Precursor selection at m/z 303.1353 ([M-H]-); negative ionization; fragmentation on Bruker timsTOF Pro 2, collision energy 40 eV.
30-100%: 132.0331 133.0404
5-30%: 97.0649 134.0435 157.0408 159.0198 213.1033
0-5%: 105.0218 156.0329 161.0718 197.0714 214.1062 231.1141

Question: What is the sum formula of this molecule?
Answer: C16H20N2O4
Question: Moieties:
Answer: carboxylic acid, amide, nitrile, benzene ring
Question: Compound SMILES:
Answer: CCOc1ccc(C#N)cc1NC(=O)CC(C)(C)CC(=O)O
